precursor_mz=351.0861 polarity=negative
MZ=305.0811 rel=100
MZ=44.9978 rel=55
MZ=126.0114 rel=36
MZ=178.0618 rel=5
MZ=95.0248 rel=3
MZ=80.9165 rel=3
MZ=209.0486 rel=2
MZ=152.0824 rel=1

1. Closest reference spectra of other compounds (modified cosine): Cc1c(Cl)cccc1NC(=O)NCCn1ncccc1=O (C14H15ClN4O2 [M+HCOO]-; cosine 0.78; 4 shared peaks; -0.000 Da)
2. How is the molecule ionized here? [M+HCOO]-
3. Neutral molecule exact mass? 306.0884
4. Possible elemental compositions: C12H16F6S (+0.7 ppm), C8H16F2N2O8 (+1.4 ppm), C14H15ClN4O2 (-1.5 ppm), C7H14F4N6OS (-2.3 ppm), C9H12F2N6O4 (-3.0 ppm); 33 CHNOPSFCl formulas within 5 ppm
5. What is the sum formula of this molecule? C14H15ClN4O2
6. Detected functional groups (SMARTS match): urea, benzene ring, aryl chloride
7. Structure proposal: O=C(NCCCn1ncccc1=O)Nc1ccc(Cl)cc1
8. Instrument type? Orbitrap ID-X
9. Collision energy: NCE 15%
